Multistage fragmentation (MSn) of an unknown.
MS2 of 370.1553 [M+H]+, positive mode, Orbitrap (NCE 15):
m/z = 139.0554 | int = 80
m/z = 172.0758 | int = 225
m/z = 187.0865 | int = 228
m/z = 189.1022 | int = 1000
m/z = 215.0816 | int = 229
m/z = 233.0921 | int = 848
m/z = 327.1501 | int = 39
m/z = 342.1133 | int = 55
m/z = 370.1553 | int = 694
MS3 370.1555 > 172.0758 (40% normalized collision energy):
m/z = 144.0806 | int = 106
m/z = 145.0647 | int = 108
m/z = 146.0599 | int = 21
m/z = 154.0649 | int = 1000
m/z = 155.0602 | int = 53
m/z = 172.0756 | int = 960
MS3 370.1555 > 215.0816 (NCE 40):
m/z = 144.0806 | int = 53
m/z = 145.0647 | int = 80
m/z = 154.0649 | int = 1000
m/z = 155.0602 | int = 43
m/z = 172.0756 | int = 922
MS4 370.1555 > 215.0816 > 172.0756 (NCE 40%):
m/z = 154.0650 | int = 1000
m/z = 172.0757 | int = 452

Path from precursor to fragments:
C20H21FN3O3+ -(C9H11FN2O2)-> C11H10NO+
C20H21FN3O3+ -(C8H10FNO)-> C12H11N2O2+ -(CHNO)-> C11H10NO+
formula	C20H20FN3O3
smiles	COc1cc(F)cc(CNC(=O)N2CCC3(C2)C(=O)Nc2ccccc23)c1
